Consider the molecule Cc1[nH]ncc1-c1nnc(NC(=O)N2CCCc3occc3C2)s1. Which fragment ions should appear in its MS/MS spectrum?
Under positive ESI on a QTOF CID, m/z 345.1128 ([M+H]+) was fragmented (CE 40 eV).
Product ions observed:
**Tall (>30%)** 208.029 [C7H6N5OS+]
**Medium (5-30%)** 95.050 [C6H7O+]; 108.056; 136.076 [C8H10NO+]; 164.071 [C9H10NO2+]; 167.003 [C5H3N4OS+]
**Short (<5%)** 107.049 [C7H7O+]; 110.097 [C7H12N+]; 121.065 [C8H9O+]; 122.061 [C7H8NO+]; 138.092 [C8H12NO+]; 140.028; 182.050 [C6H8N5S+]; 191.003 [C7H3N4OS+]
Collision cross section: 183.9
